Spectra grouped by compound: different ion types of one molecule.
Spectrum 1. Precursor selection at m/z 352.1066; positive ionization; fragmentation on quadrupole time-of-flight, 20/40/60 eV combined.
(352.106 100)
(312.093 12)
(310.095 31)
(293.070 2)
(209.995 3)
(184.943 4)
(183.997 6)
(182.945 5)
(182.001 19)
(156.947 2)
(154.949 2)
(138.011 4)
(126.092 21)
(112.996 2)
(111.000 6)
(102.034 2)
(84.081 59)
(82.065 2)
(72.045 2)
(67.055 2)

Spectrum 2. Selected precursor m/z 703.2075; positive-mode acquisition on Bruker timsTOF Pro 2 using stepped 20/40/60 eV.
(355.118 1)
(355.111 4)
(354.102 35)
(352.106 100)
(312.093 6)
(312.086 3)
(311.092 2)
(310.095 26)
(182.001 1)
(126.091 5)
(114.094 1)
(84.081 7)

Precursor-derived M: 351.0993 from 352.1066 as [M+H]+, 351.1001 from 703.2075 as [2M+H]+.
Q: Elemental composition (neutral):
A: C16H18ClN3O4
Q: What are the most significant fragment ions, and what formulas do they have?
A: from the [M+H]+ precursor, 310.095 C14H17ClN3O3+, 182.001 C8H5ClNO2+, 138.011 C7H5ClN+, 126.092 C7H12NO+, 84.081 C5H10N+
Q: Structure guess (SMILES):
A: O=c1oc2cc(Cl)ccc2n1CC(=O)NC1CCN(C(C)=O)CC1
Q: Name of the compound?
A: N-(1-acetylpiperidin-4-yl)-2-(6-chloro-2-oxo-2,3-dihydro-1,3-benzoxazol-3-yl)acetamide
